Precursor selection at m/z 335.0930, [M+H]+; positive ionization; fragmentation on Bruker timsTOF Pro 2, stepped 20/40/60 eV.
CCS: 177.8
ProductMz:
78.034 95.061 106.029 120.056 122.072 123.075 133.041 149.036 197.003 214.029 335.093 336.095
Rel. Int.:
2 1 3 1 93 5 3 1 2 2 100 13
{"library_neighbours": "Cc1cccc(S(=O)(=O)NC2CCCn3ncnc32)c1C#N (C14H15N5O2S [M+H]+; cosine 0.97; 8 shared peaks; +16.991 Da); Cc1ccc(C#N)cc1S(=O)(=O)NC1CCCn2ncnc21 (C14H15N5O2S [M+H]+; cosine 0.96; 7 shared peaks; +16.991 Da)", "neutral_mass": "334.0848", "formula": "C13H14N6O3S", "groups": "sulfonamide; pyridine", "smiles": "Cc1noc2ncc(S(=O)(=O)NC3CCCn4ncnc43)cc12"}
